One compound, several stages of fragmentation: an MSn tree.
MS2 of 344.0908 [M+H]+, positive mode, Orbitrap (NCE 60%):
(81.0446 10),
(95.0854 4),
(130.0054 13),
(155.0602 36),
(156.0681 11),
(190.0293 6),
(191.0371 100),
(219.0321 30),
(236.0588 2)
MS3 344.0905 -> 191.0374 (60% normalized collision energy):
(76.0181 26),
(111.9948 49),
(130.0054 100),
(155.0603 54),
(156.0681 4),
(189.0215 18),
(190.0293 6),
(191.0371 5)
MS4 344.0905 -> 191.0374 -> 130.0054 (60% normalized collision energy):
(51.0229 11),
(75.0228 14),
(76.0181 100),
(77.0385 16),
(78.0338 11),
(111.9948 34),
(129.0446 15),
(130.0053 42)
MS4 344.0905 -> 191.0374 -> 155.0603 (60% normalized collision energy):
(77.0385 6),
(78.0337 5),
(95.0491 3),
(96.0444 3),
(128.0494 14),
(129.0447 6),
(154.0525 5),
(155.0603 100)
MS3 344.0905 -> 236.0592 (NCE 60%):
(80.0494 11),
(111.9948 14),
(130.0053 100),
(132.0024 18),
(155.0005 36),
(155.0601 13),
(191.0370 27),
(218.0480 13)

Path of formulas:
C16H15ClN5O2+ -(C6H7N3O2)-> C10H8ClN2+ -(ClH)-> C10H7N2+
C16H15ClN5O2+ -(C5H4N2O)-> C11H11ClN3O+
formula	C16H14ClN5O2
smiles	C(C(=O)N1CCc2nc3ccc(Cl)cn3c(=O)c2C1)n1cccn1
